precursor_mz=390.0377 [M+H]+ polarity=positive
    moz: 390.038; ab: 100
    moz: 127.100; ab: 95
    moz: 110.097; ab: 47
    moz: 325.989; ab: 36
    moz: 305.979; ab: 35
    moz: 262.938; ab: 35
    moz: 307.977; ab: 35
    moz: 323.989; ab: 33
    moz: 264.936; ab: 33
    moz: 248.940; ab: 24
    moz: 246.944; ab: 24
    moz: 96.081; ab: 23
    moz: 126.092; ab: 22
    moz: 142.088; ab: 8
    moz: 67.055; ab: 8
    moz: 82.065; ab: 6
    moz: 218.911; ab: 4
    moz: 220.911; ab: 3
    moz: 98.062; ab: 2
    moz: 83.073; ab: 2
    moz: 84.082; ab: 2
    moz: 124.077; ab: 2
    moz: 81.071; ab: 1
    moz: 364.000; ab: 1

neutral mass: 389.0296
formula: C15H20BrNO4S
precursor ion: C15H21BrNO4S+
fragments: 323.989 C10H15BrNO4S+, 305.979 C10H13BrNO3S+, 262.938 C8H8BrO3S+, 127.100 C7H13NO+, 110.097 C7H12N+
smiles: CCOc1ccc(S(=O)(=O)N2CCOC3(CCC3)C2)cc1Br
instrument: Bruker timsTOF Pro 2
collision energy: 20 eV
ccs: 179.0
